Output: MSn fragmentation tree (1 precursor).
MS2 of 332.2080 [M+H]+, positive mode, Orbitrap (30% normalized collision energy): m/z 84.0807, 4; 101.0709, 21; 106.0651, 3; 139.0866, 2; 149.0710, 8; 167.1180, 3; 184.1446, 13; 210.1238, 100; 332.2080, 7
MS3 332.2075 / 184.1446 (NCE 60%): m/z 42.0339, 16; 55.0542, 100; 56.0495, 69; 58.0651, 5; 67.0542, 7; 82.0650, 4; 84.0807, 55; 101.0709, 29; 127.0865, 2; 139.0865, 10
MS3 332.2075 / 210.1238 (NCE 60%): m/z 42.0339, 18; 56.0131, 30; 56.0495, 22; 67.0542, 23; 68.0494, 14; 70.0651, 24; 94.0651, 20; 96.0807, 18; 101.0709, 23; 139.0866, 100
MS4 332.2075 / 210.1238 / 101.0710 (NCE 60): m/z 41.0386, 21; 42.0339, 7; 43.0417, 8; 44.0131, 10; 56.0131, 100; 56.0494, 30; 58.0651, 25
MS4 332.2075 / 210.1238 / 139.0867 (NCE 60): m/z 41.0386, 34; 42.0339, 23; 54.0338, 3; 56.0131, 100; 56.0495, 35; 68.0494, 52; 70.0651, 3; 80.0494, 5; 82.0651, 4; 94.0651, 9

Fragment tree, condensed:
C17H26N5O2+, minus C8H8N2O gives C9H18N3O+
C17H26N5O2+, minus C7H10N2 gives C10H16N3O2+, minus C6H7NO gives C4H9N2O+
C17H26N5O2+, minus C7H10N2 gives C10H16N3O2+, minus C3H5NO gives C7H11N2O+
1. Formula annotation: C17H25N5O2
2. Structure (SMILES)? Cc1ncccc1CNC(=O)N1CCC(N2CCCNC2=O)CC1
